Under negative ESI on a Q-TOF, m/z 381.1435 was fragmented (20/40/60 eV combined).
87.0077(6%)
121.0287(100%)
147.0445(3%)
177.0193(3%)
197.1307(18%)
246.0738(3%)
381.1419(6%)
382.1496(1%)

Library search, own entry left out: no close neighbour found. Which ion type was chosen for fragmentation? [M-H]-. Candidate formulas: C14H27N2O8P (+0.7 ppm), C21H22N2O5 (-5.5 ppm), C14H20ClFN10 (-9.7 ppm); 109 CHNOPSFCl formulas within 10 ppm. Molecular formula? C21H22N2O5. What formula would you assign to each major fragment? 121.0287 C7H5O2-. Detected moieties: amide; lactam; phenol; methoxy; benzene ring. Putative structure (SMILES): COc1ccccc1N1CC(C(=O)N2CCOc3cc(O)ccc3C2)CC1=O.
